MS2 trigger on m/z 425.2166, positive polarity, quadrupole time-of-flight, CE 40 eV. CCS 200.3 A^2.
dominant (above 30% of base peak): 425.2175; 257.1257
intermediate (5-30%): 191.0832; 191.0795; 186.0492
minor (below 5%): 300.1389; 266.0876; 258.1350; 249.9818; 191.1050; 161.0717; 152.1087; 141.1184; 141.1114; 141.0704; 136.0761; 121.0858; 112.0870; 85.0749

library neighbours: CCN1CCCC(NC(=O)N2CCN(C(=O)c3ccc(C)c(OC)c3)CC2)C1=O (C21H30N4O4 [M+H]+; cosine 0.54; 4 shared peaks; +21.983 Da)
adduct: [M+Na]+
candidate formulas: C21H30N4O4 (+1.7 ppm), C16H31ClN8O2 (+3.8 ppm), C22H31FN4S (+5.1 ppm), C18H31F5N2O2 (-7.9 ppm); 69 CHNOPSFCl formulas within 10 ppm
formula: C21H30N4O4
fragments: 258.1350 C13H19N2NaO2+, 257.1257 C13H18N2NaO2+, 191.0795 C8H12N2NaO2+
smiles: CCCN1CC(NC(=O)N2CCN(C(=O)c3ccc(C)c(OC)c3)CC2)CC1=O
